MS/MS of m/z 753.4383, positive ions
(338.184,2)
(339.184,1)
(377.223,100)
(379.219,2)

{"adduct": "[2M+H]+", "formula": "C21H29FN2O3", "instrument": "Bruker timsTOF Pro 2", "collision_energy": "20 eV", "ccs": "270.7"}
